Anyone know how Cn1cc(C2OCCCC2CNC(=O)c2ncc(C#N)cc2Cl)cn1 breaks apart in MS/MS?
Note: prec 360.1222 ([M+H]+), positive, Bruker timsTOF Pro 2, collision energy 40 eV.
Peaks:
strong (>30%): 135.093 [C8H11N2+] 167.119 [C9H15N2O+] 179.119 [C10H15N2O+]
medium (5-30%): 94.066 [C6H8N+] 95.061 [C5H7N2+] 97.065 [C6H9O+] 108.082 136.990 [C6H2ClN2+] 161.108 [C10H13N2+] 164.986 [C7H2ClN2O+]
weak (<5%): 83.061 [C4H7N2+] 151.124 [C9H15N2+]
